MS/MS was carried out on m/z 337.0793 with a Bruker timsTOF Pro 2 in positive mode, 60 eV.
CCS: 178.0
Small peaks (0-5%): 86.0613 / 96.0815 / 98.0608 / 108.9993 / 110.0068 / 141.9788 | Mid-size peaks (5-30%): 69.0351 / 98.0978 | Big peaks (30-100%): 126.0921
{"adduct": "[M+H]+", "neutral_mass": "336.0715", "fragments": "126.0921 C7H12NO+; 98.0978 C6H12N+; 69.0351 C4H5O+", "formula": "C14H16N4O2S2", "groups": "amide; lactam; thiophene", "smiles": "CCC(C(=O)Nc1nc(-c2cccs2)ns1)N1CCCC1=O"}
